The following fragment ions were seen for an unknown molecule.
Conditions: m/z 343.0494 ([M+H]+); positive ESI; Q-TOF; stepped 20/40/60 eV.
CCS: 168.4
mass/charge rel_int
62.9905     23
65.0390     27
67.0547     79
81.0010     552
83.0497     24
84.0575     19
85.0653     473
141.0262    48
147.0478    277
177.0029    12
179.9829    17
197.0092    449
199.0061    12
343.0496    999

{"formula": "C12H14ClF3N2O2S", "smiles": "CS(=O)(=O)C1(C(C)Nc2ncc(C(F)(F)F)cc2Cl)CC1"}
